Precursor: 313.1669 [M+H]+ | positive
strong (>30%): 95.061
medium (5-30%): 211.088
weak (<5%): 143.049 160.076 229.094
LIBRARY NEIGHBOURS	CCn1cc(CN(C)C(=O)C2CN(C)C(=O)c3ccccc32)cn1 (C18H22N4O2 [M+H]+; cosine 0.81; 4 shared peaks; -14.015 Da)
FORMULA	C17H20N4O2
PRECURSOR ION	C17H21N4O2+
FRAGMENTS	211.088 C13H11N2O+, 95.061 C5H7N2+
SMILES	CN1CC(C(=O)N(C)Cc2cnn(C)c2)c2ccccc2C1=O
INSTRUMENT	Bruker timsTOF Pro 2
COLLISION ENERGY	40 eV
CCS	244.9
